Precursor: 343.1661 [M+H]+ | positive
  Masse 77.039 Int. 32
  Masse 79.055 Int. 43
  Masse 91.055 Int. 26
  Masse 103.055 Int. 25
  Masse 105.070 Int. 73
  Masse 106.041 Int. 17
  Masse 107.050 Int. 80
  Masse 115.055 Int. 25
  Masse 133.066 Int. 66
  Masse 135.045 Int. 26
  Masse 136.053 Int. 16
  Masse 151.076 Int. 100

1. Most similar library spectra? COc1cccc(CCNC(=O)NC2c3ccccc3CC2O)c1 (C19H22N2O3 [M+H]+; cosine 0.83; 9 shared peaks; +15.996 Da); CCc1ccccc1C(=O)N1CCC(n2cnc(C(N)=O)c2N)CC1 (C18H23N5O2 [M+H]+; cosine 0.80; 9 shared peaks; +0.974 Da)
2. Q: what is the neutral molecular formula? C19H22N2O4
3. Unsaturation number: 10
4. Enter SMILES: COc1ccc(CNC(=O)NC2c3ccccc3CC2O)cc1OC
5. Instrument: Bruker timsTOF Pro 2
6. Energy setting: 60 eV
7. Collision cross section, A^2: 175.7
